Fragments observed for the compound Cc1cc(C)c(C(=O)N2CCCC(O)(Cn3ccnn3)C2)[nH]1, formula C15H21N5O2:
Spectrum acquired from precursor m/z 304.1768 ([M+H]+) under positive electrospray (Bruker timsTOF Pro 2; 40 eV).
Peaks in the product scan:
77.0392 20
94.0659 93
96.0811 154
114.0921 35
122.0608 999
165.1134 22
183.1249 82
Ion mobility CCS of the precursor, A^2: 169.2
